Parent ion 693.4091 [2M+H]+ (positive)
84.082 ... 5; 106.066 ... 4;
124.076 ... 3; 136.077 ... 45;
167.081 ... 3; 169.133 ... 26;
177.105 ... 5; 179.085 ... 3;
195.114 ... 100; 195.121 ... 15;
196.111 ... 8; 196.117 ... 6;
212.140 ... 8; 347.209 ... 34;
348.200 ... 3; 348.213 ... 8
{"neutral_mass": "346.2005", "formula": "C18H26N4O3", "rdbe": "8", "smiles": "COc1cnccc1C(C)NC(=O)N1CCC(N2CCCC2=O)CC1", "instrument": "Bruker timsTOF Pro 2", "collision_energy": "60 eV", "ccs": "255.7"}
